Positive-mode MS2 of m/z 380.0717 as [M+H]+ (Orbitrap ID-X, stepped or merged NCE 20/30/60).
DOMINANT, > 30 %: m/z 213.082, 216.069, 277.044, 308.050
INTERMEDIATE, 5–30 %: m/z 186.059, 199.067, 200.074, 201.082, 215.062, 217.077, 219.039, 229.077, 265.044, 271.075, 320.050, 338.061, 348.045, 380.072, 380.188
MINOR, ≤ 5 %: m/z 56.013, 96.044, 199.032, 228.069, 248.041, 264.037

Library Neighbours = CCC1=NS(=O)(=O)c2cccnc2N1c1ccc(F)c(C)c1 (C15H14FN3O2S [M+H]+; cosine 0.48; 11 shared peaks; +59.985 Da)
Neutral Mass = 379.0638
Candidate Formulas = C11H13Cl2F2N9 (+1.4 ppm), C10H22ClN3O6S2 (+1.5 ppm), C9H11F6N7OS (-1.5 ppm), C16H14FN3O5S (+1.6 ppm), C14H16F2NO7P (+3.1 ppm); 72 CHNOPSFCl formulas within 5 ppm
Formula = C16H14FN3O5S
Fragments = 338.061 C14H13FN3O4S+; 308.050 C13H11FN3O3S+; 277.044 C13H10FN2O2S+; 215.062 C12H8FN2O+; 213.082 C13H10FN2+
Groups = ester; methoxy; sulfonamide; urea; benzene ring; pyridine; aryl fluoride
Smiles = COC(=O)CN1C(=O)N(c2ccc(C)c(F)c2)c2ncccc2S1(=O)=O
